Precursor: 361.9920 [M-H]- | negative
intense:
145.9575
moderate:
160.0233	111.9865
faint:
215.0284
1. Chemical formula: C16H11Cl2N3OS
2. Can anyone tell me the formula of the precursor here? C16H10Cl2N3OS-
3. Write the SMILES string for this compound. O=C(NCc1cnc(-c2ccccc2)s1)c1c(Cl)cncc1Cl
4. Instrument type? Bruker timsTOF Pro 2
5. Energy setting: 20/40/60 eV combined
6. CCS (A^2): 183.3
